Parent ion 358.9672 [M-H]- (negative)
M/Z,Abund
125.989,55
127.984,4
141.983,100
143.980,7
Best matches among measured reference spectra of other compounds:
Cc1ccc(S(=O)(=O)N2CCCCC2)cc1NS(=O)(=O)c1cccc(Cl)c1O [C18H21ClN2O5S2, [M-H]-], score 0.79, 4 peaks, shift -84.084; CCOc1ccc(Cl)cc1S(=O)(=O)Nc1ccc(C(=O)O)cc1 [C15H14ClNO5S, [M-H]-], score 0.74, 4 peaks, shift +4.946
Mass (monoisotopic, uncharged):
359.9738
Molecular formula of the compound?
C13H10Cl2N2O4S
Any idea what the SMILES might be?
NC(=O)c1cc(NS(=O)(=O)c2cccc(Cl)c2O)ccc1Cl
Instrument:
Bruker timsTOF Pro 2
Energy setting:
60 eV
Collision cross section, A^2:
169.5
